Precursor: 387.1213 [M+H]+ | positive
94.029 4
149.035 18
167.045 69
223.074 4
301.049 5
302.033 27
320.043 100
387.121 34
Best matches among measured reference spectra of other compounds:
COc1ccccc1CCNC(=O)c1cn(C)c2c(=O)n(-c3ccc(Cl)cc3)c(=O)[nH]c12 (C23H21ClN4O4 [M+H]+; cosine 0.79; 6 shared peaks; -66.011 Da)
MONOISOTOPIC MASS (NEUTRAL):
386.1146
From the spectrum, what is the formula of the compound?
C19H19ClN4O3
What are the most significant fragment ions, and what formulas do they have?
302.033 C14H9ClN3O3+; 301.049 C14H10ClN4O2+; 149.035 C7H5N2O2+
Resolved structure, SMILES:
Cn1cc(C(=O)NC2CCCC2)c2[nH]c(=O)n(-c3ccc(Cl)cc3)c(=O)c21
Instrument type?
Orbitrap ID-X
Collision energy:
stepped or merged NCE 20/30/60
